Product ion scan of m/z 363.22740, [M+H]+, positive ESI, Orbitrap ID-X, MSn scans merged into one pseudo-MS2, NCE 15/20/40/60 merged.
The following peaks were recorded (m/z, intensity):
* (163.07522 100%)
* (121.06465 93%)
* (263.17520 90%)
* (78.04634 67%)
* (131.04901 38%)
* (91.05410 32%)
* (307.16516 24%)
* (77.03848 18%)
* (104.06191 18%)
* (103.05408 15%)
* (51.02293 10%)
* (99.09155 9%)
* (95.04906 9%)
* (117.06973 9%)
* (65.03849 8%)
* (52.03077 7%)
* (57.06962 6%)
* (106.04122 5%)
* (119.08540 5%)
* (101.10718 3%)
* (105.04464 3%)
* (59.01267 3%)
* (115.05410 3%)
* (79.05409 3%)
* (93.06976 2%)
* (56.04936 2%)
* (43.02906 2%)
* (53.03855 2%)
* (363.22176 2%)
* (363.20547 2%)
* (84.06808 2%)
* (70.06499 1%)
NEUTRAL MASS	362.2206
PRECURSOR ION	C20H31N2O4+
NEUTRAL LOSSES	C5H8O2 (a Boc group, as isobutene + CO2) to 263.17520
FORMULA	C20H30N2O4
GROUPS	ester; methoxy; tertiary amine; carbamate; benzene ring; piperazine
SMILES	COC(=O)Cc1ccc(CN2CCN(C(=O)OC(C)(C)C)C(C)C2)cc1
